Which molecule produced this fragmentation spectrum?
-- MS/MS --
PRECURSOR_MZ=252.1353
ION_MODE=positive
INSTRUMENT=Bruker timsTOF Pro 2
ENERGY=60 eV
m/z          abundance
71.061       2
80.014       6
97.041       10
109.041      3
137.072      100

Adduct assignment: [M+H]+
Anyone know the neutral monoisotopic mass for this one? 251.1270
Write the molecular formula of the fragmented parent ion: C12H18N3O3+
Key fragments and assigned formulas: 137.072 C7H9N2O+, 97.041 C4H5N2O+, 80.014 C4H2NO+
What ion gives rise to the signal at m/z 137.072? C7H9N2O+
The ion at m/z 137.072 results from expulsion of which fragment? C5H9NO2
Formula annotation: C12H17N3O3
How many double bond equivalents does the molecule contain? 6
What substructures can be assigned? amide; pyrazole
Proposed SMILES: O=C(NCc1cc2n(n1)CCCO2)C1CCOC1
Name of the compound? (3S)-N-({5H,6H,7H-pyrazolo[3,2-b][1,3]oxazin-2-yl}methyl)oxolane-3-carboxamide
